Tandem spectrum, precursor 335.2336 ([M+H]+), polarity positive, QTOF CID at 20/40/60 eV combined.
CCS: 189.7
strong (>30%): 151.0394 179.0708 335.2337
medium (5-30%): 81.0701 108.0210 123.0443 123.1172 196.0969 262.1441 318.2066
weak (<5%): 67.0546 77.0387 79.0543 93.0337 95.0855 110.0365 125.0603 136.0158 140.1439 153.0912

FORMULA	C19H30N2O3
SMILES	CCOc1ccc(C(=O)NC2CC(C)(C)NC(C)(C)C2)cc1OC
